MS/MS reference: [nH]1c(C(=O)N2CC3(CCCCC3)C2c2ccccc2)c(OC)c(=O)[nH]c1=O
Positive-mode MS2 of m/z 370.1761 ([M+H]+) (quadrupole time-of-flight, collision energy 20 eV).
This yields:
abundant at m/z 169.025 [C6H5N2O4+]; 198.052 [C7H8N3O4+].
less abundant at m/z 185.133 [C14H17+]; 186.052 [C6H8N3O4+]; 370.177 [C20H24N3O4+].
low abundance at m/z 117.070 [C9H9+].
Ion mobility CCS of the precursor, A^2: 190.6
